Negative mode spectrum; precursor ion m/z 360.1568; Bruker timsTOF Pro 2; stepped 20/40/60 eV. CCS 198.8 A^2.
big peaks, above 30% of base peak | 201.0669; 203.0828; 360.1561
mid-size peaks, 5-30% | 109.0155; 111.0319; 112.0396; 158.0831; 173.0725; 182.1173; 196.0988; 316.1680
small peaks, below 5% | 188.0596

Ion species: [M-H]-. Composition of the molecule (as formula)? C18H23N3O5. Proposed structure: O=C(O)CN(C(=O)C1CC(=O)N(Cc2ccccn2)C1)C1CCOCC1.
